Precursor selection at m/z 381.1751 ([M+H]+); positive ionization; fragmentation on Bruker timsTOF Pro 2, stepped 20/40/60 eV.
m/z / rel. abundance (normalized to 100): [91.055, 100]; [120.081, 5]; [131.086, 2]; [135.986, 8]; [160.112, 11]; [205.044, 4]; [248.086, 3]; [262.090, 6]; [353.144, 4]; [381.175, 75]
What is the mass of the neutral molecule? 380.1671. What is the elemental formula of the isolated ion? C21H25N4OS+. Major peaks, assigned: 353.144 C19H21N4OS+; 262.090 C12H14N4OS+; 205.044 C10H9N2OS+; 160.112 C11H14N+; 135.986 C6H2NOS+; 120.081 C8H10N+; 91.055 C7H7+. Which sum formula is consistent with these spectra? C21H24N4OS. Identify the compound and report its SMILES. N#Cc1csc(C(=O)N2CCN(C3CCN(Cc4ccccc4)C3)CC2)c1.
